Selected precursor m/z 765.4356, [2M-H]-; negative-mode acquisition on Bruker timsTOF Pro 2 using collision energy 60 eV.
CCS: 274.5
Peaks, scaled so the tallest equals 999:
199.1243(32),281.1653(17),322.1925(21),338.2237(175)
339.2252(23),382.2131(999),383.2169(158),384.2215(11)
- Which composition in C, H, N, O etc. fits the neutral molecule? C22H29N3O3
- What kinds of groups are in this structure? carboxylic acid; amide; benzene ring; pyrazole
- SMILES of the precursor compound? Cc1nn(-c2ccc(C(=O)NC3CCCC3(C)C)cc2)c(C)c1CCC(=O)O
